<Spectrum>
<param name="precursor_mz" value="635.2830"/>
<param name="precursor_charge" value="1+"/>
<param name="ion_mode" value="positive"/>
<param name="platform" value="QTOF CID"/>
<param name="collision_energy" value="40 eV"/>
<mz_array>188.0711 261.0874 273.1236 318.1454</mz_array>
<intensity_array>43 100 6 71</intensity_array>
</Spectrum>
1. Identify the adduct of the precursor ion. [2M+H]+
2. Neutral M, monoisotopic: 317.1376
3. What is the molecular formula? C16H19N3O4
4. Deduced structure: NC(=O)C1CN(C(=O)c2ccc(C(=O)NC3CC3)cc2)CCO1
